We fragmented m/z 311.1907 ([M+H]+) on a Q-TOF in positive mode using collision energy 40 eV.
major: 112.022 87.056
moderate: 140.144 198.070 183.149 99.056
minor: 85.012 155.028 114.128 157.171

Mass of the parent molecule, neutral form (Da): 310.1827. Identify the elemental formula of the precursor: C15H27N4OS+. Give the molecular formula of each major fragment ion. 140.144 C9H18N+; 112.022 C5H6NS+; 87.056 C3H7N2O+. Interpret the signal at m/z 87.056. C3H7N2O+. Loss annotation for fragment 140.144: C6H9N3OS. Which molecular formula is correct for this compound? C15H26N4OS. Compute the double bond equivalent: 5. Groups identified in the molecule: tertiary amine; urea; piperidine; thiazole. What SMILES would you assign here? CCC1CCCCN1CCNC(=O)NCc1scnc1C.
